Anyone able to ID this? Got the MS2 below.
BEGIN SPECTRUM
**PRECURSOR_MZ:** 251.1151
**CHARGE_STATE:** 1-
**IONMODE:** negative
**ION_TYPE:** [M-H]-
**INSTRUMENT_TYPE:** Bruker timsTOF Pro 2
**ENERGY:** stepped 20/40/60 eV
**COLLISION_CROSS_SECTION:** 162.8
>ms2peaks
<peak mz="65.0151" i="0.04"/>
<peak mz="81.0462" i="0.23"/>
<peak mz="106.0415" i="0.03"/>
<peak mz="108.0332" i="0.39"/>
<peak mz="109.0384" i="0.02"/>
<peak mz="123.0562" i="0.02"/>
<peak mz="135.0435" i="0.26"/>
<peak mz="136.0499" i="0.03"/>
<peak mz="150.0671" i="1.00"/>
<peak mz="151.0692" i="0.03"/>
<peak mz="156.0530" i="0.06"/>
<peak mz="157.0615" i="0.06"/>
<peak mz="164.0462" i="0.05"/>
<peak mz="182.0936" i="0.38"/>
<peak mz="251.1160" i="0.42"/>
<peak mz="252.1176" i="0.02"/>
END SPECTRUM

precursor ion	C11H15N4O3-
fragments	182.0936 C8H12N3O2-; 150.0671 C7H8N3O-; 108.0332 C5H4N2O-
formula	C11H16N4O3
rdbe	6
smiles	COCCN1CN(C(=O)c2cc(C)n[nH]2)CC1=O
